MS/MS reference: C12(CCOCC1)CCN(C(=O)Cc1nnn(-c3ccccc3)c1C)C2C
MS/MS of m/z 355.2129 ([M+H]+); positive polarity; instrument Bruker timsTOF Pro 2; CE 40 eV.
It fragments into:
x <- c(93.0711, 95.0866, 110.0980, 112.0768, 121.1023, 140.1082, 144.0818, 152.1082, 164.1082, 172.0767, 182.1184, 189.1031)
I <- c(18, 19, 13, 23, 11, 10, 100, 29, 16, 13, 16, 10)
